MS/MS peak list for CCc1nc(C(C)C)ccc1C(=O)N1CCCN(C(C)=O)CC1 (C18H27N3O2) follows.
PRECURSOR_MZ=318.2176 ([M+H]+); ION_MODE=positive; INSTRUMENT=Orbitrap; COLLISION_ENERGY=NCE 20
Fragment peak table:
| mass | norm. int. |
| ---: | ---: |
| 70.0649 | 6.8 |
| 110.0598 | 3.1 |
| 168.1382 | 5.3 |
| 176.1072 | 40.5 |
| 196.1331 | 6.0 |
| 318.2181 | 100.0 |
